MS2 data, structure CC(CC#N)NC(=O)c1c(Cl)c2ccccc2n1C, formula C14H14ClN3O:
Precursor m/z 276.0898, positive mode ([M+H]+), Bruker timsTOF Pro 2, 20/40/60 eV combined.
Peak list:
strong (>30%): 123.0001 192.0217
medium (5-30%): 131.0733 164.0267 166.0419
weak (<5%): 130.0656 209.0480 235.0642
Ion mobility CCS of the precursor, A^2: 161.1
